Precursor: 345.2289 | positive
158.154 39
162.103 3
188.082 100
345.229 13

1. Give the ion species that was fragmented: [M+H]+
2. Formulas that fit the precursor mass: C12H28N10S (-0.8 ppm), C19H28N4O2 (+1.2 ppm), C17H33N2O3P (-3.6 ppm); 23 CHNOPSFCl formulas within 10 ppm
3. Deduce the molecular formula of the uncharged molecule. C19H28N4O2
4. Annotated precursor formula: C19H29N4O2+
5. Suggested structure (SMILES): CC(C)CC1(CO)CCCN1C(=O)NCCc1cn2ccccc2n1
6. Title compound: 2-(hydroxymethyl)-N-(2-{imidazo[1,2-a]pyridin-2-yl}ethyl)-2-(2-methylpropyl)pyrrolidine-1-carboxamide
7. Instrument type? Bruker timsTOF Pro 2
8. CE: 20 eV
9. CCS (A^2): 185.3
